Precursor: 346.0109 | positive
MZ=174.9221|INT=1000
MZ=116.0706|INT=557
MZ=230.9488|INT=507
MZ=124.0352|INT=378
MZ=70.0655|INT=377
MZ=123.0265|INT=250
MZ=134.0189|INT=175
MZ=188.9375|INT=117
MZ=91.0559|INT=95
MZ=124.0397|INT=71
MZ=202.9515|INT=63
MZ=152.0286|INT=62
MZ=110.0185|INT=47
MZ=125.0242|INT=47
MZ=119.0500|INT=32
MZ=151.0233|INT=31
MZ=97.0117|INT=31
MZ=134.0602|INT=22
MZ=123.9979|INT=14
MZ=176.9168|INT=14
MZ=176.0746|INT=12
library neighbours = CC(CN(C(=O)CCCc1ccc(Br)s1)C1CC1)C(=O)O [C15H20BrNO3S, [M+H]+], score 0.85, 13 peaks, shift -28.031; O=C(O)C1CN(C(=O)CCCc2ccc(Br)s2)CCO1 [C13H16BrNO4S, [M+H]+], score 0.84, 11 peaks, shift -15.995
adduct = [M+H]+
formula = C13H16BrNO3S
fragments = 230.9488 C8H8BrOS+; 188.9375 C6H6BrS+; 174.9221 C5H4BrS+; 134.0189 C8H6S+; 124.0352 C7H8S+; 123.0265 C7H7S+; 116.0706 C5H10NO2+; 70.0655 C4H8N+
smiles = O=C(O)C1CCCN1C(=O)CCCc1ccc(Br)s1
instrument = Bruker timsTOF Pro 2
collision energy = 40 eV
ccs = 162.7
